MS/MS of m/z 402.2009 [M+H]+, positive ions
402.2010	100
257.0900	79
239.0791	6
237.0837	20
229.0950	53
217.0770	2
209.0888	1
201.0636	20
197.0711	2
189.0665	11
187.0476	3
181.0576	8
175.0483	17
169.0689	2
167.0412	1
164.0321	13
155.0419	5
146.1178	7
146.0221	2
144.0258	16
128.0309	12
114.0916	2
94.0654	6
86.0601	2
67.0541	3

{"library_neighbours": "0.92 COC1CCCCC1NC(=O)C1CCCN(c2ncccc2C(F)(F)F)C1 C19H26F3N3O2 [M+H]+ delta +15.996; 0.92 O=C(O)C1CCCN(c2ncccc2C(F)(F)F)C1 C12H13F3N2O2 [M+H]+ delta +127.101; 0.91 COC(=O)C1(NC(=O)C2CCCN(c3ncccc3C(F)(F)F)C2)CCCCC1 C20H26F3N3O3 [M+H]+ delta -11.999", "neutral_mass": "401.1926", "formula": "C19H26F3N3O3", "groups": "amide; methoxy; pyridine; piperidine; morpholine; trifluoromethyl", "smiles": "COCCC1COCCN1C(=O)C1CCCN(c2ncccc2C(F)(F)F)C1", "instrument": "Bruker timsTOF Pro 2", "collision_energy": "20/40/60 eV combined", "ccs": "187.1"}
